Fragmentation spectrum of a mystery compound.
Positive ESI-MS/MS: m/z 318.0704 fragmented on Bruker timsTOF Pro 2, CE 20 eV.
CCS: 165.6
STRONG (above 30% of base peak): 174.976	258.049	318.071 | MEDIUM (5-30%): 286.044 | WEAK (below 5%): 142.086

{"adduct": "[M+H]+", "formula": "C14H14ClF2NO3", "smiles": "COC(=O)C1CCN(C(=O)c2cc(F)c(F)cc2Cl)CC1"}
